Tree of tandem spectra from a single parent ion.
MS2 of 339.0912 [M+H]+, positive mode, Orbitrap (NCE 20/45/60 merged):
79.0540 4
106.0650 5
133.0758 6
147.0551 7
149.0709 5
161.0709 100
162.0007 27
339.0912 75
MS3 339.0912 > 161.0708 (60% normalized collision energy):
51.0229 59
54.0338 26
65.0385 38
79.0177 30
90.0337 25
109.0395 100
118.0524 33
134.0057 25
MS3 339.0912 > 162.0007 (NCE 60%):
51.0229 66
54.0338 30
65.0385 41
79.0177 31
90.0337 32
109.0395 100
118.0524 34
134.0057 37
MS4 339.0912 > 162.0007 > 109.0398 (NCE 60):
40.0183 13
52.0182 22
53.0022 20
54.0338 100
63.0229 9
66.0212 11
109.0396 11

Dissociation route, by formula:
C17H15N4O2S+ -(C8H6N2OS)-> C9H9N2O+
C17H15N4O2S+ -(C9H11N3O)-> C8H4NOS+
{"formula": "C17H14N4O2S", "smiles": "Cn1nccc1-c1ccc(CNC(=O)c2ccc3ncsc3c2)o1"}
